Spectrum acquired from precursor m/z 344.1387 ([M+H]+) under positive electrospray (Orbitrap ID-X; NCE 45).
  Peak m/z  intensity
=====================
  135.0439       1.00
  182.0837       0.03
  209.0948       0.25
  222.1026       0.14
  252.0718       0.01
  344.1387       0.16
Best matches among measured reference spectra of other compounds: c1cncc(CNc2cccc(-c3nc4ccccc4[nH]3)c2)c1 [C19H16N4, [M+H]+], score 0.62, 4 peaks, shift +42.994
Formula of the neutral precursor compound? C21H17N3O2
Assign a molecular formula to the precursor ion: C21H18N3O2+
List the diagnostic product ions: 135.0439 = methylenedioxybenzyl or methoxybenzoyl
Give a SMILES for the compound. c1cc(NCc2ccc3c(c2)OCO3)cc(-c2nc3ccccc3[nH]2)c1
